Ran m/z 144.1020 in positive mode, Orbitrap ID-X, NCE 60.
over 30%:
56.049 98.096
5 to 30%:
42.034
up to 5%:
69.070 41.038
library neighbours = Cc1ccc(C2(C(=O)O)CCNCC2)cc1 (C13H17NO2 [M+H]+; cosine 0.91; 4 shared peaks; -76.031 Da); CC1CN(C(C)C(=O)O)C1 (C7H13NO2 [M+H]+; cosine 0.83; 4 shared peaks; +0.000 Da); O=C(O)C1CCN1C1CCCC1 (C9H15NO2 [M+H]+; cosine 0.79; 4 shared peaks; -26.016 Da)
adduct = [M+H]+
formula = C7H13NO2
fragments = 98.096 C6H12N+; 69.070 C5H9+; 56.049 C3H6N+; 42.034 C2H4N+
rdbe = 2
smiles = C1CNC(C(=O)O)CC1C
